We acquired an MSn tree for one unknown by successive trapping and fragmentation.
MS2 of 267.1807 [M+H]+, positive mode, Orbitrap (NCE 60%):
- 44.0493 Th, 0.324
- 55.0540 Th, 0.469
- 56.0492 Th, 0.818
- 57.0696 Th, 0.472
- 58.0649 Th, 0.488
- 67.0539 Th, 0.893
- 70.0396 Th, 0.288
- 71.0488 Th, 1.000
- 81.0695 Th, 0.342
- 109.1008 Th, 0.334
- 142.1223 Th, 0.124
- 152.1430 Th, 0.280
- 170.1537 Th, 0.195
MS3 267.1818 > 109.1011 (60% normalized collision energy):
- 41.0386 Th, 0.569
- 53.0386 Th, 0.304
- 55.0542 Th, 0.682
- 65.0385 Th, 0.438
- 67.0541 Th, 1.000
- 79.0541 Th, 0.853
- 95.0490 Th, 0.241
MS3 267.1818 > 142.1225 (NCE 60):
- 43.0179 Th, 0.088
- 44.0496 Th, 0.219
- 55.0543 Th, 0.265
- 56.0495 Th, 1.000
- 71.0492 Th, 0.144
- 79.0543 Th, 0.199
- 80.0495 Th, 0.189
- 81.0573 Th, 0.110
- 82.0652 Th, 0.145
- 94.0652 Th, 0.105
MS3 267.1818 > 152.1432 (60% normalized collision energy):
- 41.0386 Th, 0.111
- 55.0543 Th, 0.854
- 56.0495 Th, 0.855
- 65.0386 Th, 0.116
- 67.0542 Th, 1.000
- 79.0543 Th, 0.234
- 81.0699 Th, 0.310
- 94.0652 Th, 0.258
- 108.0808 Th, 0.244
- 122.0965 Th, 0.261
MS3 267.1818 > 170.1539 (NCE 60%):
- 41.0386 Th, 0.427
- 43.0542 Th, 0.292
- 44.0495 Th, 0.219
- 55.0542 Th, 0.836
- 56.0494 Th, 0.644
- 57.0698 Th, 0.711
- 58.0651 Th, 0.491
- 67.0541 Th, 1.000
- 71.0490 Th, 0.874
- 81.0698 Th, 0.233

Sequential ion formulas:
C13H23N4O2+ -(C5H10N4O2)-> C8H13+
C13H23N4O2+ -(C5H7N3O)-> C8H16NO+
C13H23N4O2+ -(C3H5N3O2)-> C10H18N+
C13H23N4O2+ -(C3H3N3O)-> C10H20NO+
Formula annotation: C13H22N4O2. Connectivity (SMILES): CCCC1(CO)CCCN1C(=O)C(C)n1cncn1.
